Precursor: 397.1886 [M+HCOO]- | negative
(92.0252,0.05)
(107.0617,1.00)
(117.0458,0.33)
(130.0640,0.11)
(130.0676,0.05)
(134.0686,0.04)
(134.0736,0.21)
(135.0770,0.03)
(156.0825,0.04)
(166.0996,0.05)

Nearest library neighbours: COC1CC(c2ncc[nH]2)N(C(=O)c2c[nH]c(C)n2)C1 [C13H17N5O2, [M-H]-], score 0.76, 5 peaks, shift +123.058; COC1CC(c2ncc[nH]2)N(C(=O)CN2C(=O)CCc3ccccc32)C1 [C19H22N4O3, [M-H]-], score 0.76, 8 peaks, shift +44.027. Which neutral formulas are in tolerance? C20H24N4O2 (+1.3 ppm), C10H25FN10OS (-3.9 ppm), C19H28O6 (+5.1 ppm), C12H25FN6O5 (+9.5 ppm); 40 CHNOPSFCl formulas within 10 ppm. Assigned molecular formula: C20H24N4O2. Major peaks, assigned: 166.0996 C8H12N3O-; 156.0825 C11H10N-; 134.0736 C7H8N3-; 130.0676 C9H8N-; 117.0458 C7H5N2-; 107.0617 C6H7N2-; 92.0252 C4H2N3-. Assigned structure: COC1CC(c2ncc[nH]2)N(C(=O)CCc2c[nH]c3c(C)cccc23)C1. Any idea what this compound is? 1-[(4R)-2-(1H-imidazol-2-yl)-4-methoxypyrrolidin-1-yl]-3-(7-methyl-1H-indol-3-yl)propan-1-one. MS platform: Bruker timsTOF Pro 2. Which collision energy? 60 eV. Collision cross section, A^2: 186.0.
